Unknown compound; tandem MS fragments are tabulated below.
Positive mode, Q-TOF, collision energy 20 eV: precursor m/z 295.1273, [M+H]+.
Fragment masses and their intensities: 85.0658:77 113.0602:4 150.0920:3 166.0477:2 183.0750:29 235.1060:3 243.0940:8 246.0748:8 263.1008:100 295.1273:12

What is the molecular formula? C12H17F3N2O3. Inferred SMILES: C1(C(F)(F)F)CN(C(=O)C2(OC)CCC2)CC1C(N)=O.
